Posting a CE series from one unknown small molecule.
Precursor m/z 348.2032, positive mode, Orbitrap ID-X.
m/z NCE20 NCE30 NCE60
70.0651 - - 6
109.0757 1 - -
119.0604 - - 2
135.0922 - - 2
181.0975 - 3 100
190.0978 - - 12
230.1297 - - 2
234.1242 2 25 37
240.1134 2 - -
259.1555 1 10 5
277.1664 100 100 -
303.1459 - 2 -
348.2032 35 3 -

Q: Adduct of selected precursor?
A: [M+H]+
Q: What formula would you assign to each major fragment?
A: 277.1664 C14H21N4O2+, 259.1555 C14H19N4O+, 234.1242 C12H16N3O2+, 190.0978 C10H12N3O+
Q: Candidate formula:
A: C17H25N5O3
Q: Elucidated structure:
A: C1CN(c2ccnc(C(=O)N3CCN(C(=O)NCC)CC3)c2)CCO1
